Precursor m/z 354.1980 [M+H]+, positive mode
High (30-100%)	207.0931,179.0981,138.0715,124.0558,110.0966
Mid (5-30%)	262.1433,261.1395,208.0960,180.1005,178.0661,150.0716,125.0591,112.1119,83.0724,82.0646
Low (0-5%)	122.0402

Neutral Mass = 353.1903
Formula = C21H24FN3O
Fragments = 207.0931 C11H12FN2O+; 124.0558 C7H7FN+; 110.0966 C7H12N+
Smiles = c1ccc(N2CCC(N3CCC(Nc4ccccc4)CC3)C2=O)c(F)c1
Instrument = Bruker timsTOF Pro 2
Collision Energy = 40 eV
Ccs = 183.3
